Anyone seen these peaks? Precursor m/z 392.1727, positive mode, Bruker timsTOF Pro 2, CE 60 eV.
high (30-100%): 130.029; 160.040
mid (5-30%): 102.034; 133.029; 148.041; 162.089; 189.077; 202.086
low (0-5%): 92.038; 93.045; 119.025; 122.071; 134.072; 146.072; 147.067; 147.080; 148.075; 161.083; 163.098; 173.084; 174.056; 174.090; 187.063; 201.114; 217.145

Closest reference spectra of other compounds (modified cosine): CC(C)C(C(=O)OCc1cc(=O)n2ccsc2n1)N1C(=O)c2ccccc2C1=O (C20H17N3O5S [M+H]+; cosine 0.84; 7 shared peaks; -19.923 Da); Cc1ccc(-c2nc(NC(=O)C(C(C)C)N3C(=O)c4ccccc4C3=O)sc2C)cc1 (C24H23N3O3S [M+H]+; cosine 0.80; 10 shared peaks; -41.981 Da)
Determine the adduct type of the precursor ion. [M+H]+
Candidate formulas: C21H21N5O3 (+2.5 ppm), C18H27F2NO4S (+6.5 ppm), C18H22F5N3O (-7.4 ppm); 100 CHNOPSFCl formulas within 10 ppm
Determine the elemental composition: C21H21N5O3
Tentative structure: Cc1nn(C)c2ncc(NC(=O)C(C(C)C)N3C(=O)c4ccccc4C3=O)cc12
